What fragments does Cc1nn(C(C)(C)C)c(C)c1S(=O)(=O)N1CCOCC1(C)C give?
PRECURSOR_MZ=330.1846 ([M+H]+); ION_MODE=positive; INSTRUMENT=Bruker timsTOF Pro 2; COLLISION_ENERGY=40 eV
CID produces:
<pre>
96.068/4 C5H8N2+
97.077/3 C5H9N2+
111.055/3
151.123/7 C9H15N2+
159.023/100
161.019/6
202.065/26
274.123/16 C11H20N3O3S+
</pre>
